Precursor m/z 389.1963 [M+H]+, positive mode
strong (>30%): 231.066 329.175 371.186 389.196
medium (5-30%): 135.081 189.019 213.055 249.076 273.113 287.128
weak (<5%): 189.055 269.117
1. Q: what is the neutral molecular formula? C22H28O6
2. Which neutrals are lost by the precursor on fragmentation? H2O (water) to 371.186, C2H4O2 (acetic acid) to 329.175
3. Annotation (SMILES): CCCC(CC(=O)O)c1c2c(c(O)c3c1OC(C)C(C)C3=O)C=CC(C)(C)O2
4. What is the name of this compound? Isoapetalic acid
5. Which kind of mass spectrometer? Orbitrap ID-X
6. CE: NCE 20/30/60 merged
